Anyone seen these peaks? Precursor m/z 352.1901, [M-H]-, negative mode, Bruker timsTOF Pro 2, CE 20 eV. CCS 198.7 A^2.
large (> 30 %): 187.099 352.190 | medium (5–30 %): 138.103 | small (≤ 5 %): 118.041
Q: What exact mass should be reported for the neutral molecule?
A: 353.1964
Q: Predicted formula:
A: C18H23N7O
Q: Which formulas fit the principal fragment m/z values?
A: 187.099 C10H11N4-; 138.103 C7H12N3-
Q: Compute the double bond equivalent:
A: 11
Q: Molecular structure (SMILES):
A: CCCc1cc(NC(=O)N2CCN(c3ccc(C#N)cn3)CC2)n(C)n1
